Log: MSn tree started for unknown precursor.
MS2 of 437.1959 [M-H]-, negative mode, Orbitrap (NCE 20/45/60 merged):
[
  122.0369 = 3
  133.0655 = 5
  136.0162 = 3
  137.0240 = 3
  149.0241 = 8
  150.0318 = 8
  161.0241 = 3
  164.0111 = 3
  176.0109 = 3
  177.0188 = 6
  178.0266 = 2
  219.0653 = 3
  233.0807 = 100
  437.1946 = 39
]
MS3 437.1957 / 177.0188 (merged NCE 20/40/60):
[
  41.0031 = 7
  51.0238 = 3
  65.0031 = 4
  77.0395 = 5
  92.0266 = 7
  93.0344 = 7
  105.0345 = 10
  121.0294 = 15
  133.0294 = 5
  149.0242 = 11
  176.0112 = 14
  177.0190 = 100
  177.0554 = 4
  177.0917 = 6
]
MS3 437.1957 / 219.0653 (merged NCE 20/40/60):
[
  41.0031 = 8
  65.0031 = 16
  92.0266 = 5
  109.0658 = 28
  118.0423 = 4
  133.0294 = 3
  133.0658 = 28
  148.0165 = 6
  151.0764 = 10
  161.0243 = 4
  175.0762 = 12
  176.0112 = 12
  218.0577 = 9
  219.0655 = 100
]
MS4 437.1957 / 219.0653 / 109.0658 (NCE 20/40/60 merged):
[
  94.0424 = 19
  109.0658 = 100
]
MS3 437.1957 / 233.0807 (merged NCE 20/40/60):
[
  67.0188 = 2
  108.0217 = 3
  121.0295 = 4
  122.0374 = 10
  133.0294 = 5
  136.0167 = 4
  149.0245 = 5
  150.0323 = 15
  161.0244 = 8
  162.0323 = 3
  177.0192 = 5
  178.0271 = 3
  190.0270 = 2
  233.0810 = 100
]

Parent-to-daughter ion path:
C26H29O6-, minus C17H24O2 gives C9H5O4-
C26H29O6-, minus C14H18O2 gives C12H11O4-, minus C5H2O3 gives C7H9O-
C26H29O6-, minus C13H16O2 gives C13H13O4-
Give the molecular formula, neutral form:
C26H30O6
Resolved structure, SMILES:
C(Cc1c(O)cc2c(c1O)C(=O)C(c1cc(C(C)(C)C=C)c(O)cc1OC)CO2)=C(C)C
Best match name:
Tomentosanol A
Where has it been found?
Sophora tonkinensis, Sophora tomentosa
